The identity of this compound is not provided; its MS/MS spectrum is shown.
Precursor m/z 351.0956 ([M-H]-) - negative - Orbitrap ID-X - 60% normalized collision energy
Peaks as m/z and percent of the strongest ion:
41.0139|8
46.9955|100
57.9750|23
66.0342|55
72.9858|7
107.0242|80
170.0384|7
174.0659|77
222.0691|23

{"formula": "C15H20N4O2S2", "smiles": "CSCCC(C(=O)Nc1nnc(C2CCCO2)s1)n1cccc1"}
